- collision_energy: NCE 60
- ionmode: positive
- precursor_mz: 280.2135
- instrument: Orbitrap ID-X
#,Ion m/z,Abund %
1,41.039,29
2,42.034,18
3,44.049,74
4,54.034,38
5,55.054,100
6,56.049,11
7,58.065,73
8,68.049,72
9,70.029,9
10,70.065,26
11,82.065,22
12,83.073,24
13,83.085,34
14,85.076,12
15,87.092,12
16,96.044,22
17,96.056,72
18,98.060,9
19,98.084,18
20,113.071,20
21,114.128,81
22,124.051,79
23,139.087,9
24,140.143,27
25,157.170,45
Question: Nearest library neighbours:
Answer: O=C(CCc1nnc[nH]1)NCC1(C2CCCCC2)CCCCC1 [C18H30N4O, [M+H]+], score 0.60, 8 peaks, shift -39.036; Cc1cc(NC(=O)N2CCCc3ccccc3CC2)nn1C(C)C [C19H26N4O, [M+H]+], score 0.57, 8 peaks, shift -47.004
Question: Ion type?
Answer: [M+H]+
Question: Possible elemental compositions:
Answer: C14H25N5O (+1.1 ppm), C11H26FN5O2 (-3.0 ppm), C12H30N3O2P (-4.8 ppm)
Question: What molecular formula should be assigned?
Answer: C14H25N5O
Question: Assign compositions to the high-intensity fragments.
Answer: 124.051 C5H6N3O+; 114.128 C7H16N+; 55.054 C4H7+
